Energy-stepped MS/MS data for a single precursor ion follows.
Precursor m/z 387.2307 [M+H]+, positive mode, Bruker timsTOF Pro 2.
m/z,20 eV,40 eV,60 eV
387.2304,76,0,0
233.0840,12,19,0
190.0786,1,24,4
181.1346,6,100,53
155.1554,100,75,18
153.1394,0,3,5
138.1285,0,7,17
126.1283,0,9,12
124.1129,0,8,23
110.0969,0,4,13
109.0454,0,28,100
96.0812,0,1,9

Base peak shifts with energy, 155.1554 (C9H19N2+) first, then 109.0454 (C7H6F+) at the top of the ramp.
Based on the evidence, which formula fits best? C20H27FN6O
Name: N-({1-[(3-fluorophenyl)methyl]-1H-1,2,4-triazol-3-yl}methyl)-7-methyl-2,7-diazaspiro[4.5]decane-2-carboxamide
Translate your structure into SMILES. CN1CCCC2(CCN(C(=O)NCc3ncn(Cc4cccc(F)c4)n3)C2)C1
